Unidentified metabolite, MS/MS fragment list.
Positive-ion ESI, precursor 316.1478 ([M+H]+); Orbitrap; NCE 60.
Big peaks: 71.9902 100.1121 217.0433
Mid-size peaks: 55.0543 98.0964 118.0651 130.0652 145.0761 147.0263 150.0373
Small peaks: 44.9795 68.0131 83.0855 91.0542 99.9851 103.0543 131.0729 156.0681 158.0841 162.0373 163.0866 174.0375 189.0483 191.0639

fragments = 217.0433 C11H9N2OS+; 189.0483 C10H9N2S+; 174.0375 C10H8NS+; 100.1121 C6H14N+; 98.0964 C6H12N+; 83.0855 C6H11+; 55.0543 C4H7+
formula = C17H21N3OS
rdbe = 9
smiles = c1(-c2nsc(C(=O)N3CCCC(C)C3)c2N)ccc(C)cc1
